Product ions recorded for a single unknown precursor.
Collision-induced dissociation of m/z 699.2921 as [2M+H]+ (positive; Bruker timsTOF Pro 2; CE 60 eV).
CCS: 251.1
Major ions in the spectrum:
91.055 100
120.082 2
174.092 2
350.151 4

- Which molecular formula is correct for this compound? C20H19N3O3
- Tentative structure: COc1cccc(-c2noc(C3CC(=O)N(Cc4ccccc4)C3)n2)c1
- Which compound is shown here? 1-benzyl-4-[3-(3-methoxyphenyl)-1,2,4-oxadiazol-5-yl]pyrrolidin-2-one
